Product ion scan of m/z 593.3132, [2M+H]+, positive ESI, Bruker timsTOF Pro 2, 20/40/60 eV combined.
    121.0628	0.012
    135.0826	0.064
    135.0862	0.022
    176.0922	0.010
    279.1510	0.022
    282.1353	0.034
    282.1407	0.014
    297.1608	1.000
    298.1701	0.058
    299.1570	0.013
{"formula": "C18H20N2O2", "fragments": "297.1608 C18H21N2O2+; 282.1353 C17H18N2O2+", "groups": "lactam; methoxy; aniline nitrogen; benzene ring", "smiles": "Cc1ccc(CNc2ccc3c(c2)CCNC3=O)cc1OC"}
